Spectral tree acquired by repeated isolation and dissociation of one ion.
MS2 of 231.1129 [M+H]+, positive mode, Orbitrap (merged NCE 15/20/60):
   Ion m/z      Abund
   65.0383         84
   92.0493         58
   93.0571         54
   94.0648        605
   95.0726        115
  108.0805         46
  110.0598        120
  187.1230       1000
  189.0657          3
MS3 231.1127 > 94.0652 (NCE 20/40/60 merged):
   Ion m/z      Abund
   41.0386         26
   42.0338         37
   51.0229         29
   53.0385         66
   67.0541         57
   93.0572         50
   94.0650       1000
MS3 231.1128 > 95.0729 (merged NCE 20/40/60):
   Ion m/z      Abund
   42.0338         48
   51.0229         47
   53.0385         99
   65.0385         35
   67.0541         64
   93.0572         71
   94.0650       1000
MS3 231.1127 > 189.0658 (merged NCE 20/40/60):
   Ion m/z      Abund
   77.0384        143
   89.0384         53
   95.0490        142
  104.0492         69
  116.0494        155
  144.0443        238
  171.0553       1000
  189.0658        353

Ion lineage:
C13H15N2O2+ -(C7H7NO2)-> C6H8N+
C13H15N2O2+ -(C7H6NO2)-> C6H9N+
C13H15N2O2+ -(C3H6)-> C10H9N2O2+
{"formula": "C13H14N2O2", "smiles": "Cc1cc(C(=O)O)c(C)n1Cc1ccccn1"}
